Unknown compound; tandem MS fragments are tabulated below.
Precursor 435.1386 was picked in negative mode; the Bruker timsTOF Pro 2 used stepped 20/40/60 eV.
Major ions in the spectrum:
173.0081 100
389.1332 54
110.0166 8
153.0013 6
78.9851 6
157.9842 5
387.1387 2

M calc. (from [M+HCOO]-): 435.1386 - 44.9982 = 390.1404 Da
Within 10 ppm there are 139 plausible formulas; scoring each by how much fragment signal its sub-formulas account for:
C17H21F3N2O5 +0.4 ppm, 100%
C23H22N2O2S +0.5 ppm, 100%
C16H22N8S2 -1.2 ppm, 100%
C20H23FN2O3S -2.4 ppm, 100%
Explained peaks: C20H23FN2O3S ties C16H22N8S2. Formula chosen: C20H23FN2O3S (-2.4 ppm, RDBE 10).
Explained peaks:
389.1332 C20H22FN2O3S-, loss of formic acid from the adduct (CH2O2)
173.0081 C7H6FO2S-, loss of C14H18N2O3
157.9842 C6H3FO2S-, loss of C15H21N2O3
153.0013 C7H5O2S-, loss of C14H19FN2O3
78.9851 CH3O2S-, loss of C20H21FN2O3
Structural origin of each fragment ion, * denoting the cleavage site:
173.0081 *c1cc(S(C)(=O)=O)ccc1F
157.9842 *c1cc(S(*)(=O)=O)ccc1F
153.0013 *c1ccc(S(C)(=O)=O)cc1*
78.9851 *S(C)(=O)=O
Match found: C20H23FN2O3S / CS(=O)(=O)c1ccc(F)c(C(=O)NC2CCN(Cc3ccccc3)CC2)c1
